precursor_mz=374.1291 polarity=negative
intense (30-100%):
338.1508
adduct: [M+Cl]-
formula: C19H21N3O3
neutral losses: ClH (hydrogen chloride) to 338.1508
rdbe: 11
groups: amide, benzene ring
smiles: Cc1oncc1C(=O)Nc1ccc2c(c1)N(C(=O)C1CCCC1)CC2
instrument: Orbitrap ID-X
collision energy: 15% (normalized)
